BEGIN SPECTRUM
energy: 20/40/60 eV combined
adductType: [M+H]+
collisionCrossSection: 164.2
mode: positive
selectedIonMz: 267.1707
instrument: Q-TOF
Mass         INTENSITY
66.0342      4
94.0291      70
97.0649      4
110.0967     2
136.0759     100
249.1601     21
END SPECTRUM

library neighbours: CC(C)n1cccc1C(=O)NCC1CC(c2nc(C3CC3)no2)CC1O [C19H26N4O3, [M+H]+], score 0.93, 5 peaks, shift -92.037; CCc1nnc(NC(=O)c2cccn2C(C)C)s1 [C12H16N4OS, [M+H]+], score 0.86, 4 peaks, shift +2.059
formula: C14H22N2O3
smiles: CC(C)n1cccc1C(=O)NCC1(O)CCOCC1
